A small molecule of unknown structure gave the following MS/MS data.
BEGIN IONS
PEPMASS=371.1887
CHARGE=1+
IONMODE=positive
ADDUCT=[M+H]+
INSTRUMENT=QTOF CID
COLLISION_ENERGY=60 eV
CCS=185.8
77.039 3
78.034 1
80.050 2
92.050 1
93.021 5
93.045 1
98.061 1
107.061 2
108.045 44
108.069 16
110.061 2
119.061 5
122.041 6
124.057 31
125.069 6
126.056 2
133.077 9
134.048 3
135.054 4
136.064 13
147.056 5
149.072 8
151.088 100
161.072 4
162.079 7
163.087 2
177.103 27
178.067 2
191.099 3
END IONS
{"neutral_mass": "370.1805", "precursor_ion": "C20H24FN4O2+", "fragments": "162.079 C9H10N2O+; 124.057 C7H7FN+; 122.041 C7H5FN+", "formula": "C20H23FN4O2", "rdbe": "11", "groups": "lactam, methoxy, tertiary amine, aniline nitrogen, benzene ring, pyridine, piperazine", "smiles": "COc1ccnc(N2CCN(C3CCN(c4ccccc4F)C3=O)CC2)c1"}
